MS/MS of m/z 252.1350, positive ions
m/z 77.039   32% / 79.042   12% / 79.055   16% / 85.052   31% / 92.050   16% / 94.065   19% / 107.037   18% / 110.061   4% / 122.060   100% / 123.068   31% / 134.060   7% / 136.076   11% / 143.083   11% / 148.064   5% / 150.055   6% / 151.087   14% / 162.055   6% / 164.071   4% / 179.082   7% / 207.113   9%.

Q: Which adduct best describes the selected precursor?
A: [M+H]+
Q: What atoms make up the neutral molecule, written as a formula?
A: C12H17N3O3
Q: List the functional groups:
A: amide, methoxy, tertiary amine, pyridine, morpholine
Q: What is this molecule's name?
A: 4-[(6-methoxypyridin-2-yl)methyl]morpholine-2-carboxamide
Q: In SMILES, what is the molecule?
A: COc1cccc(CN2CCOC(C(N)=O)C2)n1
Q: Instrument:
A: Bruker timsTOF Pro 2
Q: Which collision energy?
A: 40 eV
Q: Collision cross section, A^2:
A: 151.8
